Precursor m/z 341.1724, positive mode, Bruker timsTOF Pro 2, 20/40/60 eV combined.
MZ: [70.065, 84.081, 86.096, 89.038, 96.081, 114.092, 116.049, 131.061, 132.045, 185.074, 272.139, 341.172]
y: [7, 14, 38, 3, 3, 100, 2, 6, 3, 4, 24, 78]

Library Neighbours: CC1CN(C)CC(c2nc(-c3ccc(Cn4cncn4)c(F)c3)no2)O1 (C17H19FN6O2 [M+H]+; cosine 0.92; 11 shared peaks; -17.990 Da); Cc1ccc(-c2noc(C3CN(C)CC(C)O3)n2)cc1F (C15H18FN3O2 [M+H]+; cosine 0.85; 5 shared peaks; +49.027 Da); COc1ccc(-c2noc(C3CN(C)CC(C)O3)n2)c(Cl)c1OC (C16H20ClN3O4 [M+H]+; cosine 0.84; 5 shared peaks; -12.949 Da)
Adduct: [M+H]+
Formula: C17H20N6O2
Precursor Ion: C17H21N6O2+
Rdbe: 11
Smiles: CC1CN(C)CC(c2nc(-c3ccc(Cn4cncn4)cc3)no2)O1
Name: (2R,6R)-2,4-dimethyl-6-(3-{4-[(1H-1,2,4-triazol-1-yl)methyl]phenyl}-1,2,4-oxadiazol-5-yl)morpholine
